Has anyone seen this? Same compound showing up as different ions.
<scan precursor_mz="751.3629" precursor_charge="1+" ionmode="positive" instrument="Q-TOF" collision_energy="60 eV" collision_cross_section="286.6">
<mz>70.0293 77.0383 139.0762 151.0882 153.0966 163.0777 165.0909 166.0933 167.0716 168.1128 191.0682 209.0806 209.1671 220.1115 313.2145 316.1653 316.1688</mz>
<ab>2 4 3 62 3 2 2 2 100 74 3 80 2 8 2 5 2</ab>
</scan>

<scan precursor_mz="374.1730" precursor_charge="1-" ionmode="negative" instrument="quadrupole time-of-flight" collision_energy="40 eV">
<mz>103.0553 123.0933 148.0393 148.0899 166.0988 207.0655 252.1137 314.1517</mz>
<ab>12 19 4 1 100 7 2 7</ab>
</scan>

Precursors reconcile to 375.1778 from 751.3629 as [2M+H]+, 375.1803 from 374.1730 as [M-H]-.
Proposed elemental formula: C19H25N3O5. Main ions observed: from the [M-H]- precursor, 314.1517 C17H20N3O3-, 207.0655 C11H11O4-, 166.0988 C8H12N3O-, 123.0933 C7H11N2-, 103.0553 C8H7-. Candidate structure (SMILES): c1c(C(CC(=O)O)NC(=O)c2cc(C(C)(C)C)n[nH]2)ccc(OC)c1OC. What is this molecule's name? 3-[(3-tert-butyl-1H-pyrazol-5-yl)formamido]-3-(3,4-dimethoxyphenyl)propanoic acid.
